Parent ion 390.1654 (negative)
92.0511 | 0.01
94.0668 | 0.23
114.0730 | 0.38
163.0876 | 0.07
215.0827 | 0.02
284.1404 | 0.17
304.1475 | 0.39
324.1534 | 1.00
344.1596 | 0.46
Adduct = [M+HCOO]-
Neutral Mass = 345.1664
Candidate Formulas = C11H28N3O7P (+2.1 ppm), C16H22F3N3O2 (+2.3 ppm), C14H27F3NO3P (-2.5 ppm), C10H24FN5O7 (+3.5 ppm), C16H28NO5P (-9.6 ppm); 47 CHNOPSFCl formulas within 10 ppm
Formula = C16H22F3N3O2
Precursor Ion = C17H23F3N3O4-
Smiles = CCC(CNC(=O)c1cncc(N2CCOCC2)c1)CC(F)(F)F
Instrument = Bruker timsTOF Pro 2
Collision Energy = 20/40/60 eV combined
Ccs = 189.6
